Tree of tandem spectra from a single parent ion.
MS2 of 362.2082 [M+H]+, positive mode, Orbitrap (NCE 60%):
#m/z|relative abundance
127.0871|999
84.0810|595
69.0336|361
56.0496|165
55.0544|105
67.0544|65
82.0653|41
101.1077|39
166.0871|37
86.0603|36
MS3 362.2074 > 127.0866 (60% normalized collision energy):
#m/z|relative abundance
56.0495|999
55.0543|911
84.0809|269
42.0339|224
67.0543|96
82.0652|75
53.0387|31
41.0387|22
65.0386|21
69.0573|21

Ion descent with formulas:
C19H28N3O4+ -(C13H17NO3)-> C6H11N2O+
What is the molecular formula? C19H27N3O4. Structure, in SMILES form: CCOc1cc(NC(=O)N2CCC(NC(=O)C3CC3)CC2)ccc1OC.
